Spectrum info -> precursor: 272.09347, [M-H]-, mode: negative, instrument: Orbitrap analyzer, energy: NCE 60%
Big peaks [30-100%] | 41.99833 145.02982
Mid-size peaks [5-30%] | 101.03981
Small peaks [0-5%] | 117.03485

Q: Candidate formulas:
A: C8H15N7O2S (-0.2 ppm), C8H21ClN3O3P (-0.6 ppm), C7H17ClFN5O3 (+1.3 ppm), C15H15NO4 (+2.3 ppm), C13H17F2NOS (+3.1 ppm); 11 CHNOPSFCl formulas within 5 ppm
Q: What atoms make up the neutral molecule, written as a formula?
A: C15H15NO4
Q: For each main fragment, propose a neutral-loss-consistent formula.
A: 145.02982 C9H5O2-, 101.03981 C8H5-, 41.99833 CNO-
Q: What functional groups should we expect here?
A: amide; alcohol; benzene ring
Q: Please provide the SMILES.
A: O=C(NCC1(O)CCC1)c1cc(=O)c2ccccc2o1
